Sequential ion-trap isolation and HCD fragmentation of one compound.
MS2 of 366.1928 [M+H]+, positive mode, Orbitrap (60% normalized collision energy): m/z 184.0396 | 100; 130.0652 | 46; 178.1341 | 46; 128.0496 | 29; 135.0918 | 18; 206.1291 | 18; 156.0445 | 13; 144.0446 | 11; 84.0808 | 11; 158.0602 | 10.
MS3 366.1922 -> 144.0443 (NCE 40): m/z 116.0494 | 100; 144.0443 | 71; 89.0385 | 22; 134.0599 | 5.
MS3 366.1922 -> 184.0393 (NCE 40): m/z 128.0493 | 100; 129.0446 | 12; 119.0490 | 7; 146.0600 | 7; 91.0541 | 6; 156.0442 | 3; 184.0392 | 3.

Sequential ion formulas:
C20H24N5O2+ -(C11H18N4O)-> C9H6NO+
C20H24N5O2+ -(C9H18N4)-> C11H6NO2+
formula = C20H23N5O2
smiles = Cc1cc(C2CCCN(C(=O)Cn3cc(C(N)=O)c4ccccc43)C2)n[nH]1
